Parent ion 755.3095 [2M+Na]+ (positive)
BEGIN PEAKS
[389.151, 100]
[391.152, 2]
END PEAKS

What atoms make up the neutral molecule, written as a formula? C18H26N2O4S
Instrument: Bruker timsTOF Pro 2
Which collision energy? 60 eV
CCS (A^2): 268.9
